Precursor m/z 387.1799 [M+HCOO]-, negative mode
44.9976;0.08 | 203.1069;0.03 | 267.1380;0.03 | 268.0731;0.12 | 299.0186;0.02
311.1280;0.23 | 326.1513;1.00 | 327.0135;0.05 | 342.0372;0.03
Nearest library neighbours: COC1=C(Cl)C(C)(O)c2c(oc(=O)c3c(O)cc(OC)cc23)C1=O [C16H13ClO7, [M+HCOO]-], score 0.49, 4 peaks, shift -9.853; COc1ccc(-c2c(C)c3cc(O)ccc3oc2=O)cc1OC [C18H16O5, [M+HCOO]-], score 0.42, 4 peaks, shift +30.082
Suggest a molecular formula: C21H26O4
Determine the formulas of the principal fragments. 326.1513 C20H22O4-, 311.1280 C19H19O4-, 268.0731 C16H12O4-
Instrument: Orbitrap ID-X
Which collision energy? 60% (normalized)
